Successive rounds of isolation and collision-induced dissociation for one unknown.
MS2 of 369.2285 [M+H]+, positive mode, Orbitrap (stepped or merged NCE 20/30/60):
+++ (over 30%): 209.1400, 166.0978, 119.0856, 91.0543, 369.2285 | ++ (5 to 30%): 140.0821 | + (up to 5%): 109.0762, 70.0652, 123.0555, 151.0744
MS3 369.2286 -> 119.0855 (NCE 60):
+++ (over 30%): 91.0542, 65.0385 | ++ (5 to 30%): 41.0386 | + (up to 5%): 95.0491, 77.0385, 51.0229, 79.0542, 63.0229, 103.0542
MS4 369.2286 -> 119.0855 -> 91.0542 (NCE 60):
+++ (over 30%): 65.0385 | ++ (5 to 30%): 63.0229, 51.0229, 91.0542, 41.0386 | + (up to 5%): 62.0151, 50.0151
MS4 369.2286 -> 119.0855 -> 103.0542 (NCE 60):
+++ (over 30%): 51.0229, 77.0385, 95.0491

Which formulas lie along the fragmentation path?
C21H29N4O2+ -(C12H18N4O2)-> C9H11+ -(C2H4)-> C7H7+
C21H29N4O2+ -(C12H18N4O2)-> C9H11+ -(CH4)-> C8H7+
{"formula": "C21H28N4O2", "smiles": "COc1cc(C)nc(N2CCN(C(=O)CC(C)(C)c3ccccc3)CC2)n1"}
